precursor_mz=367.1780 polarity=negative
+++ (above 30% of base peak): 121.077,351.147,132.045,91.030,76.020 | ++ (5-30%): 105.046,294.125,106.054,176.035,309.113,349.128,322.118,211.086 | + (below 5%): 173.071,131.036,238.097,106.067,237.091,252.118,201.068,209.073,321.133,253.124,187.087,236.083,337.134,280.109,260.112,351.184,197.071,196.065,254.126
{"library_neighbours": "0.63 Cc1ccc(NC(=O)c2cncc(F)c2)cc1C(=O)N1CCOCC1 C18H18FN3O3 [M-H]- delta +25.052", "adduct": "[M-H]-", "formula": "C20H24N4O3", "smiles": "Cc1ccc(NC(=O)c2ccc(N(C)C)nc2)cc1C(=O)N1CCOCC1", "instrument": "Bruker timsTOF Pro 2", "collision_energy": "60 eV", "ccs": "198.6"}
